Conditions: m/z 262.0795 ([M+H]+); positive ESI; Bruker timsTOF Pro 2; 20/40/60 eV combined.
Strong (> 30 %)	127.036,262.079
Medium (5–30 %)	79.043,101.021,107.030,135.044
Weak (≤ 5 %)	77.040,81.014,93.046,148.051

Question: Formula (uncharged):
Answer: C13H9F2N3O
Question: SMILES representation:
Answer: O=c1n(Cc2cc(F)cc(F)c2)nc2ccccn12
